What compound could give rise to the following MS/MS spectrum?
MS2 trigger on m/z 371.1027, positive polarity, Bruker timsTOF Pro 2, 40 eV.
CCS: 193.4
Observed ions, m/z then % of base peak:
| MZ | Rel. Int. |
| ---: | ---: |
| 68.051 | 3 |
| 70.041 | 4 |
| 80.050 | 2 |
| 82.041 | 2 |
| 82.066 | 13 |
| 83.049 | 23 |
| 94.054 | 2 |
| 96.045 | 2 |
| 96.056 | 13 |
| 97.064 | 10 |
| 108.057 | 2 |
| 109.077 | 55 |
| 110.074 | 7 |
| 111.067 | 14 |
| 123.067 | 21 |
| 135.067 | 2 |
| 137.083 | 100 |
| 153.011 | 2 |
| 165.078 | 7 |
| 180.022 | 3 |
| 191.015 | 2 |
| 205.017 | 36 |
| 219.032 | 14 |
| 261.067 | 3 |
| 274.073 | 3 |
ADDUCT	[M+H]+
FORMULA	C17H15ClN6O2
SMILES	c12nncn1CC(c1nc(-c3cc4cc(Cl)cc(C)c4o3)no1)N(C)C2
